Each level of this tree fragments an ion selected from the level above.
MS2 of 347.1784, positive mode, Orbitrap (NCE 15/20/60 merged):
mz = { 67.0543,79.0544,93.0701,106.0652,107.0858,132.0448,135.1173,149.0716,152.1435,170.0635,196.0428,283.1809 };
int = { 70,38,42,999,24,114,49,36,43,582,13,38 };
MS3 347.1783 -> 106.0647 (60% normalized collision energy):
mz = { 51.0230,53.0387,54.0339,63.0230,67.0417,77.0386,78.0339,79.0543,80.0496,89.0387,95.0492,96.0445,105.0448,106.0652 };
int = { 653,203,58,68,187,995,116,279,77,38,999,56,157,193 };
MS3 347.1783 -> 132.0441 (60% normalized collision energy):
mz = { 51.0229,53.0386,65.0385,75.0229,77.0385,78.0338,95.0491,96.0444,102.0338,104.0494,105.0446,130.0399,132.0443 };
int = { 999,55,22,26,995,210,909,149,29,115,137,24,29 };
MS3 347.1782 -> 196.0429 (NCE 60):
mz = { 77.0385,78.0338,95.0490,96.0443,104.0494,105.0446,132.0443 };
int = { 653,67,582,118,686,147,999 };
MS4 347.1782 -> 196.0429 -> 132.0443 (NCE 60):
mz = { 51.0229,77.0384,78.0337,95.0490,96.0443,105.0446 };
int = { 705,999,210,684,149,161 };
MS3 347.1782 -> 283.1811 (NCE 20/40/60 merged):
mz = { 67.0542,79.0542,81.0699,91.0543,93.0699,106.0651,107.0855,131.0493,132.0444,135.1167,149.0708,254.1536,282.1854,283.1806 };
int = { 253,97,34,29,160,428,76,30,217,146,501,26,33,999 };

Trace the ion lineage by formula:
C19H27N2O2S+ -(C12H19NO2S)-> C7H8N+
C19H27N2O2S+ -(C11H21NOS)-> C8H6NO+
C19H27N2O2S+ -(C10H17N)-> C9H10NO2S+ -(CH4OS)-> C8H6NO+
C19H27N2O2S+ -(CH4OS)-> C18H23N2O+
What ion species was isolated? [M+H]+. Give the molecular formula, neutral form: C19H26N2O2S. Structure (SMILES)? C[S+]([O-])Cc1ccccc1NC(=O)NC1CC2CC1C1CCCC21.
